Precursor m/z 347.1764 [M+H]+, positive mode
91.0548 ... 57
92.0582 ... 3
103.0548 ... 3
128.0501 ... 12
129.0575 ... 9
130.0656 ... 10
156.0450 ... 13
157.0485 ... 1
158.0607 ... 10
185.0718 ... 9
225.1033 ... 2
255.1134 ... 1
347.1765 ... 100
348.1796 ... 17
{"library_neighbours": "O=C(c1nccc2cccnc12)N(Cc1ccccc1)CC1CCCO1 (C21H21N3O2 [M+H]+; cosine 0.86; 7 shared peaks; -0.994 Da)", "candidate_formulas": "C11H25ClF2N6O2 (-1.3 ppm), C22H22N2O2 (+2.9 ppm), C17H23ClN6 (+5.3 ppm), C15H27N2O5P (+9.7 ppm); 55 CHNOPSFCl formulas within 10 ppm", "formula": "C22H22N2O2", "groups": "amide; benzene ring; pyridine; pyrrolidine", "smiles": "O=C(c1cncc2ccccc12)N1CCC(COCc2ccccc2)C1", "name": "4-{3-[(benzyloxy)methyl]pyrrolidine-1-carbonyl}isoquinoline", "instrument": "Bruker timsTOF Pro 2", "collision_energy": "20/40/60 eV combined", "ccs": "180.1"}
